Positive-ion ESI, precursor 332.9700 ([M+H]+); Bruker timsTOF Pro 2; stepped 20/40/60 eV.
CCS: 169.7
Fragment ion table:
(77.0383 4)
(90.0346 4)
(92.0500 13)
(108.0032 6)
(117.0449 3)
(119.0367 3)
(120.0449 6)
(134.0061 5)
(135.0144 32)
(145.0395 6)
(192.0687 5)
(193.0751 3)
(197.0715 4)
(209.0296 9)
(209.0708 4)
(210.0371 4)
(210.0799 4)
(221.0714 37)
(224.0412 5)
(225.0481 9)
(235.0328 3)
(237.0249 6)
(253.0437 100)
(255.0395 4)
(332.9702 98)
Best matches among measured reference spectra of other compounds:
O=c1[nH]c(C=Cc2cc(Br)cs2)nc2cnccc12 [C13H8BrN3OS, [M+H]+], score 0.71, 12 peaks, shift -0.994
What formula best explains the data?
C14H9BrN2OS
Assigned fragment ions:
253.0437 C14H9N2OS+; 237.0249 C14H7NOS+; 225.0481 C13H9N2S+; 224.0412 C13H8N2S+; 145.0395 C8H5N2O+; 108.0032 C6H4S+; 77.0383 C6H5+
Structurally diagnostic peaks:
77.0383 = phenyl
Degrees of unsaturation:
11
Structure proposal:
O=c1[nH]c(C=Cc2cc(Br)cs2)nc2ccccc12
